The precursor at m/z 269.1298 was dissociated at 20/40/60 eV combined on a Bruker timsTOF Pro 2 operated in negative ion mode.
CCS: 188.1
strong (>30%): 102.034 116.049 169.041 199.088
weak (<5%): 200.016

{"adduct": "[M-H]-", "fragments": "199.088 C12H11N2O-, 169.041 C10H5N2O-, 116.049 C8H6N-, 102.034 C7H4N-", "formula": "C16H18N2O2", "smiles": "N#Cc1cccc(C2(NC(=O)CC3(O)CCC3)CC2)c1"}
